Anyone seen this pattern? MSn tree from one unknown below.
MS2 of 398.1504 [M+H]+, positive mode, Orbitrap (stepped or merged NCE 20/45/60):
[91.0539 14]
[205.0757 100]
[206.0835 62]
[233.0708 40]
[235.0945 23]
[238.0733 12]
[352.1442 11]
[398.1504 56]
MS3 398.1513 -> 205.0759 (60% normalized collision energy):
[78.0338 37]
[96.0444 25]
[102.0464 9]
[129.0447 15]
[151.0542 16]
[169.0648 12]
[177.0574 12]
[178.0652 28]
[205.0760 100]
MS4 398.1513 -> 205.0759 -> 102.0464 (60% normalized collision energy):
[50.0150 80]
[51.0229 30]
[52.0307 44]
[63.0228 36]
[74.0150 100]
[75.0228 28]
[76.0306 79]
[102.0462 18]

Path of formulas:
C24H20N3O3+ -(C10H11NO3)-> C14H9N2+ -(C6H3N2)-> C8H6+
What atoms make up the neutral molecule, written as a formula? C24H19N3O3
Assign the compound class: Carboxylic acids and derivatives / Amino acids, peptides, and analogues
Which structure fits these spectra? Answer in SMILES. OC(=O)C(Cc1ccccc1)NC(=O)c1cc(-c2ccccn2)nc2ccccc12
